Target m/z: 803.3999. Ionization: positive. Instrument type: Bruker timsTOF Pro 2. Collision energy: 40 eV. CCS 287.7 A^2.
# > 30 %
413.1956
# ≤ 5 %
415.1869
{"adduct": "[2M+Na]+", "formula": "C23H26N4O2"}
